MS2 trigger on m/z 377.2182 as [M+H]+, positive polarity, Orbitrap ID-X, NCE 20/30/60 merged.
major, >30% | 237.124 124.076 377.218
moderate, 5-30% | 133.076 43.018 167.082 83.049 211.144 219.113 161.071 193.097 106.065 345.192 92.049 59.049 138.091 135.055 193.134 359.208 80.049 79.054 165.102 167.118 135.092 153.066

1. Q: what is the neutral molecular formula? C19H28N4O4
2. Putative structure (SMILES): COCCn1nc2c(c1C(=O)NCCc1nc(C)oc1C)CC(C)OC2C
